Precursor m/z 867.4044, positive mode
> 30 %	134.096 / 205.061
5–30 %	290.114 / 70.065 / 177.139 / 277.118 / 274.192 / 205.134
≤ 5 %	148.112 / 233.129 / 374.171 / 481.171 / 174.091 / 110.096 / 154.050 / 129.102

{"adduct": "[M+H]+", "formula": "C45H54N8O10", "precursor_ion": "C45H55N8O10+", "fragments": "134.096 C9H12N+, 70.065 C4H8N+", "smiles": "C1(=O)CCN2C(=O)C(Cc3ccc(N(C)C)cc3)N(C)C(=O)C3CCCN3C(=O)C(CC)NC(=O)C(NC(=O)c3ncccc3O)C(C)OC(=O)C(c3ccccc3)NC(=O)C2C1", "name": "Pristinamycin IA", "main_genus": "Streptomyces", "instrument": "Orbitrap ID-X", "collision_energy": "NCE 30"}
